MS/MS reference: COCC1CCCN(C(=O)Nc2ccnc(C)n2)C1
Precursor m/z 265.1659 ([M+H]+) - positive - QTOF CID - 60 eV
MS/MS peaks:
136.0515 | 1.00 <C6H6N3O+>
95.0246 | 0.34
96.0815 | 0.27 <C6H10N+>
79.0545 | 0.17 <C6H7+>
77.0389 | 0.14 <C6H5+>
81.0578 | 0.14 <C5H7N+>
80.0499 | 0.13 <C5H6N+>
93.0452 | 0.09 <C5H5N2+>
81.0703 | 0.09 <C6H9+>
102.0553 | 0.08
82.0652 | 0.08 <C5H8N+>
98.0966 | 0.04 <C6H12N+>
